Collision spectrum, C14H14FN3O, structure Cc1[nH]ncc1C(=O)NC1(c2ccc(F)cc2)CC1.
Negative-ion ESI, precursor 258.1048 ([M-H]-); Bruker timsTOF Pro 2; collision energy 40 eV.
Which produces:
81.0467, 1.00; 95.0306, 0.16; 106.0407, 0.04; 108.0326, 0.04; 148.0565, 0.13
Ion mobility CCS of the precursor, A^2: 165.2
